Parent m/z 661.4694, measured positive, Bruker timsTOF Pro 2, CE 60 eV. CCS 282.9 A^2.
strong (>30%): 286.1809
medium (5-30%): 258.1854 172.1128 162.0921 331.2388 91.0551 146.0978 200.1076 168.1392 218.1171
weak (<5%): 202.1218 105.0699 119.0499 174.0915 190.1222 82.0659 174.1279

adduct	[2M+H]+
formula	C20H30N2O2
diagnostic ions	91.0551 = benzyl/tropylium
smiles	N(C)(C)Cc1ccc(C(=O)N2CCC(OC3CCCC3)CC2)cc1
